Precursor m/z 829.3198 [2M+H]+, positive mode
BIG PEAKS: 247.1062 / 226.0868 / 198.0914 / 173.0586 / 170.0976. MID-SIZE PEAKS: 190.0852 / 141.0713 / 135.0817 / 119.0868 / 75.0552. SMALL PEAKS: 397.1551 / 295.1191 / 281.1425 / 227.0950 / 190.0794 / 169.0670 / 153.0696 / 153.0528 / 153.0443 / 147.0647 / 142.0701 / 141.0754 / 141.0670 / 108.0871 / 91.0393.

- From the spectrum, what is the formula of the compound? C23H21F3N2O2
- Compute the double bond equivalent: 13
- Substructures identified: amide, benzene ring, trifluoromethyl
- Propose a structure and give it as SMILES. CC(NC(=O)CNC(=O)Cc1cccc2ccccc12)c1cccc(C(F)(F)F)c1
- Instrument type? Bruker timsTOF Pro 2
- Which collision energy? 60 eV
- CCS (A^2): 269.8
